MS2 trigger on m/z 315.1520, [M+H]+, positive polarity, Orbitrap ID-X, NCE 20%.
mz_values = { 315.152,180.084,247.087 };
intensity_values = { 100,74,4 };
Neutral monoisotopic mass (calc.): 314.1453. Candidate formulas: C18H22N2OS (-1.8 ppm), C20H23ClO (+3.1 ppm), C13H25F2O4P (-3.6 ppm), C14H25ClF2O3 (-4.2 ppm), C9H21F2N6O2P (+5.0 ppm); 19 CHNOPSFCl formulas within 5 ppm. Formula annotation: C18H22N2OS. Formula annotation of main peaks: 180.084 C10H14NS+. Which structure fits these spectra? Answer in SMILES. O=C(CN1CCC(c2cccs2)CC1)NCc1ccccc1.
